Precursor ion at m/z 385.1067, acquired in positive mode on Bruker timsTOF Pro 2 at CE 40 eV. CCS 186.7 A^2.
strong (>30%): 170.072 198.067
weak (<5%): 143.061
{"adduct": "[M+H]+", "neutral_mass": "384.0989", "candidate_formulas": "C19H17ClN4O3 (+1.3 ppm), C14H26Cl2F3O2P (-1.4 ppm), C17H18F6OS (+3.0 ppm), C13H16N6O8 (-9.2 ppm); 177 CHNOPSFCl formulas within 10 ppm", "formula": "C19H17ClN4O3", "fragments": "198.067 C11H8N3O+, 170.072 C10H8N3+", "groups": "amide; methoxy; aniline nitrogen; benzene ring; pyrimidine; aryl chloride", "smiles": "c1ccc(C(=O)Nc2cc(OC)c(Cl)cc2OC)cc1Nc1ncccn1"}
